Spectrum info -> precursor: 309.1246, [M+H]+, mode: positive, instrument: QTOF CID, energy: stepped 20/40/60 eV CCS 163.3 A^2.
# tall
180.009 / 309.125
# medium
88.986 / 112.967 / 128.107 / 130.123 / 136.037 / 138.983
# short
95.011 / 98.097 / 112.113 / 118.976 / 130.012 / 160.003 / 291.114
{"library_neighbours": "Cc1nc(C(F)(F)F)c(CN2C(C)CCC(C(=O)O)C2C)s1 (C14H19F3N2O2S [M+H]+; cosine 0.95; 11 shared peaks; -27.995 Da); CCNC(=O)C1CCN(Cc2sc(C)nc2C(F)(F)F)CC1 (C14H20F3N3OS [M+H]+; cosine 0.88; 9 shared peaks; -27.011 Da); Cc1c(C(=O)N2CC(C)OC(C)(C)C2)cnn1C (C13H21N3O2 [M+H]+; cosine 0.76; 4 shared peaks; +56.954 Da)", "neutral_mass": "308.1170", "formula": "C13H19F3N2OS", "smiles": "Cc1nc(C(F)(F)F)c(CN2CCCC(C)C2CO)s1"}
